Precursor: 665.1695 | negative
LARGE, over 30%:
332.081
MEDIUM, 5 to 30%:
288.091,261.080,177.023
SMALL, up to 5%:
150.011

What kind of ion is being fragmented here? [2M-H]-
Calculate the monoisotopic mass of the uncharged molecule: 333.0880
So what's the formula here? C16H16ClN3O3
What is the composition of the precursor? C32H31Cl2N6O6-
MS2 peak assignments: 332.081 C16H15ClN3O3-, 288.091 C15H15ClN3O-, 177.023 C9H6ClN2-
Annotated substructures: carboxylic acid; amide; benzene ring; pyrazole; aryl chloride
SMILES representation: C1CC1C(C)(NC(=O)c1cnn(-c2cccc(Cl)c2)c1)C(=O)O
Instrument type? Bruker timsTOF Pro 2
Collision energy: stepped 20/40/60 eV
Collision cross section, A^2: 256.1
